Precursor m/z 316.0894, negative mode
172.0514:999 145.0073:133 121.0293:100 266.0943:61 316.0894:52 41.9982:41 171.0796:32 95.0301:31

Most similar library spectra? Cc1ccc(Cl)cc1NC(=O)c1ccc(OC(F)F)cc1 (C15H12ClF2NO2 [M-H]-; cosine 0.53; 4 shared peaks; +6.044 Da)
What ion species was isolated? [M-H]-
Candidate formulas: C11H13F6N3O (+1.2 ppm), C11H16FN5O3S (+2.8 ppm), C16H13F2N3O2 (-2.9 ppm), C8H15ClF3N7O (-3.8 ppm); 29 CHNOPSFCl formulas within 5 ppm
Best-fit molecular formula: C16H13F2N3O2
Identify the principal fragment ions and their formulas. 172.0514 C9H6N3O-, 121.0293 C7H5O2-, 95.0301 C6H4F-, 41.9982 CNO-
Is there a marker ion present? 41.9982 = cyanate
Structural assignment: Cc1[nH]nc2cc(NC(=O)c3cccc(OC(F)F)c3)ccc12
Instrument: Orbitrap ID-X
Energy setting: NCE 45%
